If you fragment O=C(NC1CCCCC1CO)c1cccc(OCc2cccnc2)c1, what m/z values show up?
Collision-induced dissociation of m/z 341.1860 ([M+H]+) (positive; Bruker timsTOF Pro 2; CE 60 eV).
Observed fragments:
65.0393 3 C5H5+
92.0501 100 C6H6N+
93.0575 41 C6H7N+
95.0861 4 C7H11+
117.0576 4 C8H7N+
128.0626 7
129.0702 8
130.0669 4 C9H8N+
154.0654 14 C11H8N+
155.0725 9
156.0810 24 C11H10N+
166.0654 5 C12H8N+
167.0731 7 C12H9N+
183.0679 6 C12H9NO+
184.0750 6 C12H10NO+
212.0714 5 C13H10NO2+
